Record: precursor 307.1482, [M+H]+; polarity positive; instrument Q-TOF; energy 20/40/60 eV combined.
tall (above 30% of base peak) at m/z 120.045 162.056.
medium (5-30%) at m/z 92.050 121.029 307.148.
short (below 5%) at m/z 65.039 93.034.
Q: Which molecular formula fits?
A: C16H22N2O2S
Q: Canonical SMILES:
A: CSC1CCCCC1NC(=O)c1ccc(NC(C)=O)cc1
